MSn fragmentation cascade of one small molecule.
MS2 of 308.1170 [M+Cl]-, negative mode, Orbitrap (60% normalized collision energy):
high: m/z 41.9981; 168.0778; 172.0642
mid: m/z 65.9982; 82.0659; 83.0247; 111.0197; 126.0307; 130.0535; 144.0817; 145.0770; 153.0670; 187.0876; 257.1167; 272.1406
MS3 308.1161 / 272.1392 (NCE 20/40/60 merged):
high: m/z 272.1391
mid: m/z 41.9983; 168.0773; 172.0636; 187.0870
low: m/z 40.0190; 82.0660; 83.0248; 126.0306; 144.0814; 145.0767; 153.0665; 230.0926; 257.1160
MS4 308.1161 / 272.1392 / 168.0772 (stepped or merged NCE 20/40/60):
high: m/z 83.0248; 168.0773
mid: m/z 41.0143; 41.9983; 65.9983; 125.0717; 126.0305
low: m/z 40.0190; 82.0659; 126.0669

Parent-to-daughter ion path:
C15H19ClN3O2-, minus ClH gives C15H18N3O2-, minus C8H8 gives C7H10N3O2-
formula: C15H19N3O2
smiles: CC(Nc1cc(=O)n(C(C)C)c(=O)[nH]1)c1ccccc1
name: Mavacamten
